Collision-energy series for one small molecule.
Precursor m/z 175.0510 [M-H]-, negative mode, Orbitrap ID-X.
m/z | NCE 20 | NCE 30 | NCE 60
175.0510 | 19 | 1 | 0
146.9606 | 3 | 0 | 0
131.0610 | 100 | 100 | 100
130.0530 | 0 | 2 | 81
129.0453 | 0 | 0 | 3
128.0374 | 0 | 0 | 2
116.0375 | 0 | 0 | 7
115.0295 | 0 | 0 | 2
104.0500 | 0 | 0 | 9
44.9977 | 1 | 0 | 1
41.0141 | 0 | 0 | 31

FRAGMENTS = 131.0610 C8H7N2-; 130.0530 C8H6N2-
FORMULA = C9H8N2O2
SMILES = Cc1cc(C(=O)O)c2[nH]ncc2c1
